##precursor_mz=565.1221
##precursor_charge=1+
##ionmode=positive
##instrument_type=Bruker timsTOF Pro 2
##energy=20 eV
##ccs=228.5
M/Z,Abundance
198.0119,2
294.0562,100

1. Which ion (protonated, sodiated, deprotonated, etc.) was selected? [2M+Na]+
2. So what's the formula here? C15H13NO2S
